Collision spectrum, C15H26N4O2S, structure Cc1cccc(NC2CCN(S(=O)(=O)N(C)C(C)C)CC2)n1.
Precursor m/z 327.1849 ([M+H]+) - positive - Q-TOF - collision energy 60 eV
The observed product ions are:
Abundant (30-100%): [78.0008 [CH4NOS+]; 80.0495 [C5H6N+]; 82.0651 [C5H8N+]; 84.0810 [C5H10N+]; 92.0495 [C6H6N+]; 93.9956 [CH4NO2S+]; 107.0609 [C6H7N2+]; 109.0760 [C6H9N2+]]
Collision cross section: 172.6
